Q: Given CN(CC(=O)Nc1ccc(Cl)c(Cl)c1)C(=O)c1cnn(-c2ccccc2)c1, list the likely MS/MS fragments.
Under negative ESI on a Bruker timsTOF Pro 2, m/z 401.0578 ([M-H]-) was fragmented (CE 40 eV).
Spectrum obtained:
92.0507 6
121.0414 22
143.0618 31
159.9727 85
214.0979 5
225.0556 48
231.0106 100
240.0783 14
